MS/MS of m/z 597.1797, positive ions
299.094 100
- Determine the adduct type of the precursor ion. [2M+H]+
- Anyone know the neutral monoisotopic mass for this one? 298.0866
- Anyone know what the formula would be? C15H11FN4O2
- Which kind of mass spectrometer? Bruker timsTOF Pro 2
- Energy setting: 20 eV
- CCS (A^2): 238.6
